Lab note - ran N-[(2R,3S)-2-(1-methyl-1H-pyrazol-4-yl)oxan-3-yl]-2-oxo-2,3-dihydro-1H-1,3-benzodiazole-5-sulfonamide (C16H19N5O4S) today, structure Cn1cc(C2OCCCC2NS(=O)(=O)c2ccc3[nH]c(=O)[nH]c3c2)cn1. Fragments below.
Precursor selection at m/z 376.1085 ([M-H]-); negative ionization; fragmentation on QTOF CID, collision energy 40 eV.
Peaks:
# mz;I(rel) %;annotation
376.110;44;C16H18N5O4S-
212.014;3;
195.995;15;
148.028;33;
147.043;4;
133.041;63;C7H5N2O-
132.033;100;
Ion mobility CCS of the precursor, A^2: 181.7
